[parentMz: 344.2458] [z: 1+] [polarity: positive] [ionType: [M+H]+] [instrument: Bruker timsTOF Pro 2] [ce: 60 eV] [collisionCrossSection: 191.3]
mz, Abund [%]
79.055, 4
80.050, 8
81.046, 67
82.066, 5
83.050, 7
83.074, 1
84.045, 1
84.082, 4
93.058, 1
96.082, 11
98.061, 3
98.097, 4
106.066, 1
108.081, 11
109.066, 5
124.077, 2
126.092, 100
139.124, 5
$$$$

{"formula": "C19H29N5O", "groups": "tertiary amine, piperidine, pyrazole", "smiles": "c1cc(CN2CCCC(Cc3nc(C4CCCCCC4)no3)C2)n[nH]1"}
